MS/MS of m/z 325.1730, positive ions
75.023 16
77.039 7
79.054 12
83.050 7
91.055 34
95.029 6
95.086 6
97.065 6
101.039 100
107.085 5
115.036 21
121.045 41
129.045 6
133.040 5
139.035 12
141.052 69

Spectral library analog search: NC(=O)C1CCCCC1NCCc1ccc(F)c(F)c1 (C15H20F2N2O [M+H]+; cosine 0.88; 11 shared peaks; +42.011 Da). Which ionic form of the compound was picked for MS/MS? [M+H]+. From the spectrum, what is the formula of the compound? C17H22F2N2O2. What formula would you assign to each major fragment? 141.052 C8H7F2+; 121.045 C8H6F+; 101.039 C8H5+. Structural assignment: CC(NC(=O)NC1C2CCOC2C1(C)C)c1ccc(F)c(F)c1. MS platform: Bruker timsTOF Pro 2. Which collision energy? 60 eV. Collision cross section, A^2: 172.9.
